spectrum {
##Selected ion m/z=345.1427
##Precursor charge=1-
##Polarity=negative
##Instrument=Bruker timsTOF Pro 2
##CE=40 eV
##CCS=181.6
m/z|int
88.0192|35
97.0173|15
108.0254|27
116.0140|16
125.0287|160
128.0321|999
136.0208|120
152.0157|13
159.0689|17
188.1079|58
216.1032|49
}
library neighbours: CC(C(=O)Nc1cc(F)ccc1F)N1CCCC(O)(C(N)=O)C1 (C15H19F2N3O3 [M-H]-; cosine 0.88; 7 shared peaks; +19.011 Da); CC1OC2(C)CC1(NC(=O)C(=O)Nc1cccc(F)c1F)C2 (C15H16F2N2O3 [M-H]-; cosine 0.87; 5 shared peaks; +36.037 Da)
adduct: [M-H]-
neutral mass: 346.1493
formula: C19H20F2N2O2
smiles: CCC(NC(=O)CCC(=O)Nc1c(F)cccc1F)c1ccccc1
